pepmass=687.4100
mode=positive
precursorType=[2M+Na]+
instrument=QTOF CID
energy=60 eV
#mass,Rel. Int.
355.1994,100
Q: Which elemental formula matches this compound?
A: C19H28N2O3
Q: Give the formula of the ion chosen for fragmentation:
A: C38H56N4NaO6+
Q: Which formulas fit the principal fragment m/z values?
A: 355.1994 C19H28N2NaO3+
Q: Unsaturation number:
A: 7
